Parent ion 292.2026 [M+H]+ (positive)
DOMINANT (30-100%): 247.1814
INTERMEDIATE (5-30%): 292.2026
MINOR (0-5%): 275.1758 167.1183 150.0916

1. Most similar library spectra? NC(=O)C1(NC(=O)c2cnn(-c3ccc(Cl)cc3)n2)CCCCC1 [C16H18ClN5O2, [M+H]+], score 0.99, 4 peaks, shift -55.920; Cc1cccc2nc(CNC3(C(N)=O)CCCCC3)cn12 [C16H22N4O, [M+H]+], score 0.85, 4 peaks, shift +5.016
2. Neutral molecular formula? C16H25N3O2
3. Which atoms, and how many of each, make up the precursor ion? C16H26N3O2+
4. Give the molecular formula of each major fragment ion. 247.1814 C15H23N2O+
5. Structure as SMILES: COc1c(C)cnc(CNC2(C(N)=O)CCCCC2)c1C
6. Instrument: Bruker timsTOF Pro 2
7. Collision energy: 20 eV
8. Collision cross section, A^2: 170.2
